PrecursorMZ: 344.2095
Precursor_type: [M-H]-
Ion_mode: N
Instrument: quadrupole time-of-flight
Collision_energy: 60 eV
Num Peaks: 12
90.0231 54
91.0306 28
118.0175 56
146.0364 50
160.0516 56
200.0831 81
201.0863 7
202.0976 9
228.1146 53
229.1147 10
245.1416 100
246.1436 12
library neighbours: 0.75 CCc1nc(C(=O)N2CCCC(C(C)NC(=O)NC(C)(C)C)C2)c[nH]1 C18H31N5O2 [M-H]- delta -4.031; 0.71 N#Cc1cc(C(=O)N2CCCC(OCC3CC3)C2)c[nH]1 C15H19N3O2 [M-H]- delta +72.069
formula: C18H27N5O2
fragments: 245.1416 C13H17N4O-, 228.1146 C13H14N3O-, 202.0976 C11H12N3O-, 200.0831 C11H10N3O-, 160.0516 C8H6N3O-, 146.0364 C7H4N3O-, 91.0306 C5H3N2-, 90.0231 C5H2N2-
smiles: CC(NC(=O)NC(C)(C)C)C1CCCN(C(=O)c2c[nH]c(C#N)c2)C1
